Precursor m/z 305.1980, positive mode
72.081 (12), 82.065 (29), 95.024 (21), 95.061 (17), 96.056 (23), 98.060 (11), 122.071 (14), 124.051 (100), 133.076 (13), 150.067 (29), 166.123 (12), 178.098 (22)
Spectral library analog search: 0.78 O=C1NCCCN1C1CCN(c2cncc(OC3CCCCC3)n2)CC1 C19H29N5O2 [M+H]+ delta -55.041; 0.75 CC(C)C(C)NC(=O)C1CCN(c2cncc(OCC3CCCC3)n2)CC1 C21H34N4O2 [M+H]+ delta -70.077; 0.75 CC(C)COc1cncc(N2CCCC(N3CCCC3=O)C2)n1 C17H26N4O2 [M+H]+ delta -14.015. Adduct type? [M+H]+. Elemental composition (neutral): C16H24N4O2. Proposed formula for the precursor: C16H25N4O2+. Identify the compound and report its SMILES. CCOc1cncc(N2CCC(C(=O)N3CCCC3)CC2)n1. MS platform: Bruker timsTOF Pro 2. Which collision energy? 60 eV. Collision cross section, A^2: 176.7.
